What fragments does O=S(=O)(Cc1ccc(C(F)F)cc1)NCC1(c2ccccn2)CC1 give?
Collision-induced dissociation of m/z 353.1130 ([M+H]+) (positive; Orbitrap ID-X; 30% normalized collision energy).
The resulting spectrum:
117.0570 8 C8H7N+
132.0804 100 C9H10N+
141.0508 47 C8H7F2+
147.0913 2 C9H11N2+
176.0943 3
195.0584 3 C9H11N2OS+
211.0537 3 C9H11N2O2S+
353.1135 3 C17H19F2N2O2S+
